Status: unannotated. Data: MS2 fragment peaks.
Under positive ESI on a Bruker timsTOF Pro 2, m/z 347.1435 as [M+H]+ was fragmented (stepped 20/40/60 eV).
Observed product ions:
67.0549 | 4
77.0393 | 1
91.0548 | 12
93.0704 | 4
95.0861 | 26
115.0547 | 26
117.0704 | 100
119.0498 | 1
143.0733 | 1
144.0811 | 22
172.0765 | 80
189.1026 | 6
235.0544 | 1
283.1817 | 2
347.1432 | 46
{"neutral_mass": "346.1351", "formula": "C18H22N2O3S", "groups": "sulfonamide; benzene ring", "smiles": "Cc1ccc(-c2nc(CNS(=O)(=O)C3CC4CCCC43)co2)cc1"}
